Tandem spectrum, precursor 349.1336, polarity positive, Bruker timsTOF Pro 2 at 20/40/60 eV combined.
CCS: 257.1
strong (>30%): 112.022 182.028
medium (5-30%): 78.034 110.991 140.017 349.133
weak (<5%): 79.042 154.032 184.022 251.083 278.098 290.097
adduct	[M+H]+
formula	C16H20N4O3S
fragments	182.028 C8H8NO2S+, 140.017 C6H6NOS+, 112.022 C5H6NS+, 110.991 C5H3OS+, 78.034 C5H4N+
groups	amide; pyrrolidine; thiophene
smiles	CCc1nc(C2CCCN2C(=O)c2ccc(CNC(C)=O)s2)no1
name	N-({5-[2-(5-ethyl-1,2,4-oxadiazol-3-yl)pyrrolidine-1-carbonyl]thiophen-2-yl}methyl)acetamide
